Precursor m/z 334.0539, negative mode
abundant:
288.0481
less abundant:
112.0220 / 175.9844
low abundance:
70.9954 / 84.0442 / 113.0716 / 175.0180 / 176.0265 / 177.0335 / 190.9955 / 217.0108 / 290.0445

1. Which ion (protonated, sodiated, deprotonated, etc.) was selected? [M+HCOO]-
2. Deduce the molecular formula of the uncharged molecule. C10H15N3O3S2
3. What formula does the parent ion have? C11H16N3O5S2-
4. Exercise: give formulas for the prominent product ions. 288.0481 C10H14N3O3S2-, 217.0108 C7H9N2O2S2-, 175.9844 C5H6NO2S2-, 112.0220 C5H6NS-
5. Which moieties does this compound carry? amide; sulfonamide; thiazole
6. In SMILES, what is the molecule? CC(=O)NC1CN(S(=O)(=O)c2sc(C)nc2C)C1
7. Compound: N-{1-[(2,4-dimethyl-1,3-thiazol-5-yl)sulfonyl]azetidin-3-yl}acetamide
8. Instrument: Bruker timsTOF Pro 2
9. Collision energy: 20/40/60 eV combined
10. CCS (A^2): 167.1
